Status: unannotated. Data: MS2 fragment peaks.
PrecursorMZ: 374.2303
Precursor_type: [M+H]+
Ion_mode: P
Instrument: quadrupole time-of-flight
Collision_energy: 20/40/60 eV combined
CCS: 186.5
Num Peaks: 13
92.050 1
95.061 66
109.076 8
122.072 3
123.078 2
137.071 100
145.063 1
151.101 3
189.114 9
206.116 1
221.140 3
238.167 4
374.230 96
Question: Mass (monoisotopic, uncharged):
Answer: 373.2226
Question: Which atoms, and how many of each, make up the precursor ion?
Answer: C18H28N7O2+
Question: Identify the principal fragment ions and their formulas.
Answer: 238.167 C11H20N5O+, 221.140 C11H17N4O+, 189.114 C10H13N4+, 137.071 C7H9N2O+, 122.072 C6H8N3+, 109.076 C6H9N2+, 95.061 C5H7N2+
Question: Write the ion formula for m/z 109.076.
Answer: C6H9N2+
Question: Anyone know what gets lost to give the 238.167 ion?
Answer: C7H8N2O
Question: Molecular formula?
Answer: C18H27N7O2
Question: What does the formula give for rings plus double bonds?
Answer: 9
Question: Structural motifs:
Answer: amide, methoxy, aniline nitrogen, pyrrolidine, imidazole, pyrimidine
Question: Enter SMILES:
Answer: C1(OC)CN(c2ccnc(N(C)C)n2)CC1NC(=O)CCc1nccn1C
